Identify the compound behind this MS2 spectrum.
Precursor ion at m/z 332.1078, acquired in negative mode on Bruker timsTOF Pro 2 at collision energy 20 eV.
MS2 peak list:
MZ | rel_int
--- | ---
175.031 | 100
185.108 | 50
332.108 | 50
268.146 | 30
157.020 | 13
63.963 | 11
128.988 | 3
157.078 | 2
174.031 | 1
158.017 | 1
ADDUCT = [M-H]-
FRAGMENTS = 157.020 C6H7NO2S-; 128.988 C4H3NO2S-; 63.963 O2S-
FORMULA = C16H19N3O3S
GROUPS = amide; benzene ring; pyrazole
NAME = N-cyclopropyl-2-{[4-(1H-pyrazol-1-yl)phenyl]methanesulfonyl}propanamide
SMILES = n1(-c2ccc(CS(=O)(=O)C(C)C(=O)NC3CC3)cc2)cccn1
